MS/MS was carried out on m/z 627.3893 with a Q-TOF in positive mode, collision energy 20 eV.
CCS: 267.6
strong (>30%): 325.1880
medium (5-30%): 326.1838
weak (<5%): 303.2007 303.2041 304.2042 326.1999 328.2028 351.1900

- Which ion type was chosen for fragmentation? [2M+Na]+
- Deduce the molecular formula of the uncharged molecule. C18H26N2O2
- Can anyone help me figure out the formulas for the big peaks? 325.1880 C18H26N2NaO2+
